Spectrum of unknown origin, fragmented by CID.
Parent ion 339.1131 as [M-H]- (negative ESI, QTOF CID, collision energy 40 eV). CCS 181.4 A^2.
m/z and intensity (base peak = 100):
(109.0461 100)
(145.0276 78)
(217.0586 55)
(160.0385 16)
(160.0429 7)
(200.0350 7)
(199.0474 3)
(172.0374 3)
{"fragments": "199.0474 C9H6F3N2-; 160.0385 C7H5F3N-; 145.0276 C7H4F3-; 109.0461 C7H6F-", "formula": "C17H16F4N2O", "rdbe": "9", "smiles": "O=C(CNc1cccc(C(F)(F)F)c1)NCCc1ccc(F)cc1"}
